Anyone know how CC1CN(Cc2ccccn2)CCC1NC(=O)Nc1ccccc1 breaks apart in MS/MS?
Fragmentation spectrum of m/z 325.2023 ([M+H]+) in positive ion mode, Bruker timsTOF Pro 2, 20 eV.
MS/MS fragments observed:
#1 (189.1392;12)
#2 (206.1658;13)
#3 (232.1450;100)
#4 (325.2032;29)
CCS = 181.3
